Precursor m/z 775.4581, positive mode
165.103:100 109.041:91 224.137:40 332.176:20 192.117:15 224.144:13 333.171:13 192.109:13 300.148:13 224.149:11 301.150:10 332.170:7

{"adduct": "[2M+H]+", "formula": "C20H29N5O3", "fragments": "332.170 C16H22N5O3+; 165.103 C9H13N2O+; 109.041 C5H5N2O+", "smiles": "Cc1nn(C(C)(C)C)cc1C(=O)N1CCC(OC)(c2nc(C3CC3)no2)CC1", "instrument": "Bruker timsTOF Pro 2", "collision_energy": "60 eV", "ccs": "287.9"}
